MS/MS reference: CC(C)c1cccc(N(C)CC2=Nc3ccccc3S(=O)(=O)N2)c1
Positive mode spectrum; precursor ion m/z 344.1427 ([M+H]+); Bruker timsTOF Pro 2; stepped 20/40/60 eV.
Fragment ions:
(119.079, 2) (120.082, 4) (132.082, 3) (146.097, 10) (147.105, 12) (162.128, 100) (309.107, 2) (344.143, 16)
CCS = 187.3
